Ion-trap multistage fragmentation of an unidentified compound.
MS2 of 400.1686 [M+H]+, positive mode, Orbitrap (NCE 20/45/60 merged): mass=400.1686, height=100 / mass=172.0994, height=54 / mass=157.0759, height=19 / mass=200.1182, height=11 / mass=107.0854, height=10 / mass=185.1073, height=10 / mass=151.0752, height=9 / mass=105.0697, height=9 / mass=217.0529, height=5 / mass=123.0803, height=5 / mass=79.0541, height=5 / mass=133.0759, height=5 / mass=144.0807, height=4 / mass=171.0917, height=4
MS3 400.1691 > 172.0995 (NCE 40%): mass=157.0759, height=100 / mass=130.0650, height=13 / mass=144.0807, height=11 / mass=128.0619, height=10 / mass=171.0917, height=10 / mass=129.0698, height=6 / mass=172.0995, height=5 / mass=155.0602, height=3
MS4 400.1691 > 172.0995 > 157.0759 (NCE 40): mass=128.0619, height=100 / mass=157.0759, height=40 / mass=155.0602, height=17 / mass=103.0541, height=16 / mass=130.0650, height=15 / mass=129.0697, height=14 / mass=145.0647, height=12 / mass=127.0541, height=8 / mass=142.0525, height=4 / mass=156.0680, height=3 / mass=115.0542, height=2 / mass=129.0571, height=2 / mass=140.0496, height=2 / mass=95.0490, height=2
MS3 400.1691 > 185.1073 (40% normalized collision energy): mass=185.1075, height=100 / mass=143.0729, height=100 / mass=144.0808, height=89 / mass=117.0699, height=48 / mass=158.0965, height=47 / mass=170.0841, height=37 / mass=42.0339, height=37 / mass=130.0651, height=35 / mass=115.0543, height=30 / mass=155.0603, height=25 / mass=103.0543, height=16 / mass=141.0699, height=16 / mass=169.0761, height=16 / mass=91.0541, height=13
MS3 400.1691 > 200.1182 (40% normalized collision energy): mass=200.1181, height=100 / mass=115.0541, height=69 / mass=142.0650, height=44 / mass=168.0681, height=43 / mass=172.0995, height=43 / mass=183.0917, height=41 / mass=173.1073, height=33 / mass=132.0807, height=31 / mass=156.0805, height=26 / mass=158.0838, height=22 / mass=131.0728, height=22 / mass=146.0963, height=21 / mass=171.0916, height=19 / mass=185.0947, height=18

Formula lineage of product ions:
C21H26N3O3S+ -(C10H14NO3S)-> C11H12N2+ -(CH3)-> C10H9N2+
C21H26N3O3S+ -(C9H13NO3S)-> C12H13N2+
C21H26N3O3S+ -(C9H12O3S)-> C12H14N3+
Formula	C21H25N3O3S
Smiles	COc1cc(C)c(C)cc1S(=O)(=O)NCCc1ccc(-c2ccnn2C)cc1
